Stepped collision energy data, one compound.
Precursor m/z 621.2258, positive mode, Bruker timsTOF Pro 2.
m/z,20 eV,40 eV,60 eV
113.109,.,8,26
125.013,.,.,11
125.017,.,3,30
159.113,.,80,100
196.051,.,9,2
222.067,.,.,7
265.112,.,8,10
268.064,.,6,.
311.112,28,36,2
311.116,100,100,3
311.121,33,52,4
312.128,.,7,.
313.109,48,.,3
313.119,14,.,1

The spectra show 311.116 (C15H20ClN2O3+) as the strongest signal at low energy, with 159.113 (C7H15N2O2+) taking its place at high energy.
{"adduct": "[2M+H]+", "fragments": "311.116 C15H20ClN2O3+, 159.113 C7H15N2O2+, 125.017 C7H6Cl+, 113.109 C6H13N2+", "formula": "C15H19ClN2O3", "smiles": "CC(C(=O)O)N1CCN(C(=O)Cc2ccccc2Cl)CC1"}
